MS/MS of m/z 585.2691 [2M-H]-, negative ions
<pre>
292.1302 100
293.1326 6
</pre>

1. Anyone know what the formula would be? C14H19N3O4
2. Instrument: Bruker timsTOF Pro 2
3. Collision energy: 20 eV
4. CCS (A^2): 238.2
